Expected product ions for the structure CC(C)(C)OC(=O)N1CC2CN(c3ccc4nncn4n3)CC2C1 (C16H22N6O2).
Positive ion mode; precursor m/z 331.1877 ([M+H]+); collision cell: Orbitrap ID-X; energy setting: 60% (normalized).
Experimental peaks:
m/z	Intensität
44.0495	0.08
82.0650	0.05
96.0807	0.02
109.0760	0.03
121.0508	0.13
148.0618	0.02
162.0774	0.02
176.1183	0.03
188.0931	0.03
231.1353	1.00
